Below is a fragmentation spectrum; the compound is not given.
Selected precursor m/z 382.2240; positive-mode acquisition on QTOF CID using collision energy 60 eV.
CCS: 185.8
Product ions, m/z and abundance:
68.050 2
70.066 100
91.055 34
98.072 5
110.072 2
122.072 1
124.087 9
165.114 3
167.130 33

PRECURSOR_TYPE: [M+H]+. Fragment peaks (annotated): 167.130 C8H15N4+; 165.114 C8H13N4+; 124.087 C6H10N3+; 98.072 C4H8N3+; 91.055 C7H7+; 70.066 C4H8N+. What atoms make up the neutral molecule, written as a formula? C21H27N5O2. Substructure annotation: amide; aniline nitrogen; benzene ring; piperazine; pyrrolidine; imidazole. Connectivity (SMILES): C(=O)(C1CCCN1C(=O)Cc1ccccc1)N1CCN(c2nccn2C)CC1.
